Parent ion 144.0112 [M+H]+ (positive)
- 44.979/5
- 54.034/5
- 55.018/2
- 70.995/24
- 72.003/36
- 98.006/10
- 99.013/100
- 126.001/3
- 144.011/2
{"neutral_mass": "143.0041", "formula": "C5H5NO2S", "smiles": "O=C(O)Cc1cncs1", "name": "2-(Thiazol-5-yl)acetic acid", "instrument": "Orbitrap ID-X", "collision_energy": "NCE 60"}
